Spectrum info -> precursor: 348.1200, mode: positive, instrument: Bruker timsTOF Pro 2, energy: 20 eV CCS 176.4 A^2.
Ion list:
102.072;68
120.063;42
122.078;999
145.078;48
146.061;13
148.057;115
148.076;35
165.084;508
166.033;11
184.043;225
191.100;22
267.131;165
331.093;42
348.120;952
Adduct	[M+H]+
Fragments	331.093 C14H17F2N2O3S+; 267.131 C14H17F2N2O+; 165.084 C6H11F2N2O+; 148.057 C6H8F2NO+; 145.078 C6H10FN2O+; 122.078 C5H10F2N+; 120.063 C5H8F2N+; 102.072 C5H9FN+
Formula	C14H19F2N3O3S
Name	(2S)-2-(difluoromethyl)-N-[1-(3-sulfamoylphenyl)ethyl]pyrrolidine-1-carboxamide
Smiles	CC(NC(=O)N1CCCC1C(F)F)c1cccc(S(N)(=O)=O)c1
